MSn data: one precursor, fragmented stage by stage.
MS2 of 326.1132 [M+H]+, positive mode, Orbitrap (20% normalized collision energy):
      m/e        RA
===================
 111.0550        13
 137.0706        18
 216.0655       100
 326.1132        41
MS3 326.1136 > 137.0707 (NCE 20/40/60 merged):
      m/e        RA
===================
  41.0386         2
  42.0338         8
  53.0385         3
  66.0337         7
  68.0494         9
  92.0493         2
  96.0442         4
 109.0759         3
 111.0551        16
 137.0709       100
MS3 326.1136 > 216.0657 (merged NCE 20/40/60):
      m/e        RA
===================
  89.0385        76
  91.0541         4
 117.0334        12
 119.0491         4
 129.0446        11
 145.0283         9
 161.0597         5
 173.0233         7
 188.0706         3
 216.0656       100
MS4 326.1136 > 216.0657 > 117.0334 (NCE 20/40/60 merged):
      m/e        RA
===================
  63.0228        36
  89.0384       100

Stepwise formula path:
C17H16N3O4+ -(C10H7NO3)-> C7H9N2O+
C17H16N3O4+ -(C5H6N2O)-> C12H10NO3+ -(C4H5NO2)-> C8H5O+
Question: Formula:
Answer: C17H15N3O4
Question: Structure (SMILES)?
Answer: Cc1ccc(=O)n(CCNC(=O)c2cc(=O)c3ccccc3o2)n1
